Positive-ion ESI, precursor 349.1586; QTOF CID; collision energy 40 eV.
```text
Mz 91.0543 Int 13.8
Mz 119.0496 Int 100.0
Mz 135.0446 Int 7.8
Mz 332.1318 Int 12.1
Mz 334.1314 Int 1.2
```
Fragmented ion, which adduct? [M+H]+. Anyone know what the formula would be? C18H24N2O3S. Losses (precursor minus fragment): H3N (ammonia) to 332.1318. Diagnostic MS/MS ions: 91.0543 = benzyl/tropylium. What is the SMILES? O=C(N)c1cccc(CN2C3CC4CCC3(CS2(=O)=O)C4(C)C)c1.
